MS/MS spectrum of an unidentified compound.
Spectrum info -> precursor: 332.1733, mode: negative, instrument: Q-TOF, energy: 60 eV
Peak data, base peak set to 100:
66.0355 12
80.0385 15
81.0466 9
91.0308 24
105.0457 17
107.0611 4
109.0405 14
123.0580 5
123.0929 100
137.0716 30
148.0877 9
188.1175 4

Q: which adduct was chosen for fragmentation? [M-H]-
Neutral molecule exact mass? 333.1801
What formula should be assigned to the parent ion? C16H22N5O3-
List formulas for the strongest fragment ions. 137.0716 C7H9N2O-; 123.0929 C7H11N2-; 91.0308 C5H3N2-
Fragment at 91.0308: C5H3N2-
What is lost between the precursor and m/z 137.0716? C9H13N3O2
Molecular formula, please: C16H23N5O3
Degrees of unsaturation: 8
Notes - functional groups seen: amide, methoxy, pyrrolidine, pyrazole
Can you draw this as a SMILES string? COC1CC(c2nc(C)no2)N(C(=O)c2cc(CC(C)C)n[nH]2)C1
Best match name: 5-[(2R,4S)-4-methoxy-1-[3-(2-methylpropyl)-1H-pyrazole-5-carbonyl]pyrrolidin-2-yl]-3-methyl-1,2,4-oxadiazole
